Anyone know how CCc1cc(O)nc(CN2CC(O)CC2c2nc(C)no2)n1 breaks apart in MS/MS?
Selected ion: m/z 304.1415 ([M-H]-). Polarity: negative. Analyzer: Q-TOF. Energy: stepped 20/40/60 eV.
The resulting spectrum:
picco 137.0724 int. 1.000 C7H9N2O- | picco 202.0991 int. 0.398 C11H12N3O- | picco 220.1099 int. 0.391 C11H14N3O2- | picco 122.0487 int. 0.191 | picco 304.1418 int. 0.171 C14H18N5O3- | picco 164.0832 int. 0.121 C8H10N3O- | picco 136.0644 int. 0.110 | picco 176.0826 int. 0.062 C9H10N3O-
